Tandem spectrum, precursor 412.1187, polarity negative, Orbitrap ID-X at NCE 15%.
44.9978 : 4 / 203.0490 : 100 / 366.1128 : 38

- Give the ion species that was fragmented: [M+HCOO]-
- What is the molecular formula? C16H21N3O5S
- Elemental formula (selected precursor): C17H22N3O7S-
- Interpreted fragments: 366.1128 C16H20N3O5S-, 203.0490 C7H11N2O3S-
- So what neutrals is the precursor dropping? CH2O2 (formic acid from the adduct) to 366.1128
- Molecular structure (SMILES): COc1ccc(CNC(=O)N2CC3(C2)C(C(N)=O)CCS3(=O)=O)cc1
